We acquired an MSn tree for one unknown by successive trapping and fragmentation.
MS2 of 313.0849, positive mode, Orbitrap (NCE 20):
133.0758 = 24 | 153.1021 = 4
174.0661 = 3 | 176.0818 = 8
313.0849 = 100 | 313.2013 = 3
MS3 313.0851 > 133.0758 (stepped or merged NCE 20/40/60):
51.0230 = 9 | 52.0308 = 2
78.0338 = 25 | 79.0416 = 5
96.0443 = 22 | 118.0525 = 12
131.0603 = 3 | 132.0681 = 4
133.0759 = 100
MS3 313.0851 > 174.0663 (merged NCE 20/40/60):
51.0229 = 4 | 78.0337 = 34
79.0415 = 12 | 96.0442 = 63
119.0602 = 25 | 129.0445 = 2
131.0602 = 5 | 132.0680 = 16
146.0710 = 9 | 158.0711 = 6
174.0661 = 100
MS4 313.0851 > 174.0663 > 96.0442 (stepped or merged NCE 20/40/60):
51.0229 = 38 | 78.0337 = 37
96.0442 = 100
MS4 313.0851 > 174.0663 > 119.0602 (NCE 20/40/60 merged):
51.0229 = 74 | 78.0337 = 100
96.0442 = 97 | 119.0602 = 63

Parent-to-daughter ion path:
C16H14ClN4O+ -(C8H5ClN2O)-> C8H9N2+
C16H14ClN4O+ -(C7H6ClN)-> C9H8N3O+ -(C2HNO)-> C7H7N2+
ADDUCT: [M+H]+
FORMULA: C16H13ClN4O
SMILES: c1(C(=O)NN=Cc2ccccc2Cl)c(C)nc2ccccn12
